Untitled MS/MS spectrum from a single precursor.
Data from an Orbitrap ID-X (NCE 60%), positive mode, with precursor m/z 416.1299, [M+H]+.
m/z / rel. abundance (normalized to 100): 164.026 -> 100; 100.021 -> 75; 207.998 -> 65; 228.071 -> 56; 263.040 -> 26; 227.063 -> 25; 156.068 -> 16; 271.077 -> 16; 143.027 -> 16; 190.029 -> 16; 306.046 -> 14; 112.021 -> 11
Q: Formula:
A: C20H22ClN5OS
Q: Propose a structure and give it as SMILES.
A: Cc1nc(-c2nnn(-c3ccc(Cl)cc3)c2C)sc1C(=O)NC1CCCCC1
